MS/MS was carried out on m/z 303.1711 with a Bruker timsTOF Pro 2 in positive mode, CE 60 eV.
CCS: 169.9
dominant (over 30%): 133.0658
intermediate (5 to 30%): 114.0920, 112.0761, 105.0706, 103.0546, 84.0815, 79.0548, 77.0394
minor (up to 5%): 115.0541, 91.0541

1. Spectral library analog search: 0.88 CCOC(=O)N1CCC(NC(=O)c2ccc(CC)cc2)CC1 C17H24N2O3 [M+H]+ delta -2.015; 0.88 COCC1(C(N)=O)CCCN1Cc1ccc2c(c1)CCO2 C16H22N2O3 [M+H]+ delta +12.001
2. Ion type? [M+H]+
3. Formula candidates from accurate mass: C17H22N2O3 (+2.6 ppm), C15H27O4P (-2.9 ppm), C12H20F2N6O (-9.4 ppm); 21 CHNOPSFCl formulas within 10 ppm
4. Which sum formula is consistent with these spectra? C17H22N2O3
5. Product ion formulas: 133.0658 C9H9O+; 105.0706 C8H9+; 84.0815 C5H10N+; 79.0548 C6H7+; 77.0394 C6H5+
6. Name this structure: 1-[2-(2,3-dihydro-1-benzofuran-5-yl)acetyl]-N-methylpiperidine-3-carboxamide
7. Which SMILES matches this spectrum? CNC(=O)C1CCCN(C(=O)Cc2ccc3c(c2)CCO3)C1
